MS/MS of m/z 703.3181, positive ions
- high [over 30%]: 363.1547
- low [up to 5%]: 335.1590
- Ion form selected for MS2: [2M+Na]+
- Which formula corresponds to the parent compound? C17H20N6O2
- Enter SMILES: Cc1cc(C)nc(-n2nc(C)cc2NC(=O)c2cc(C(C)C)no2)n1
- MS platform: Bruker timsTOF Pro 2
- Which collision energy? 40 eV
- CCS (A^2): 287.4
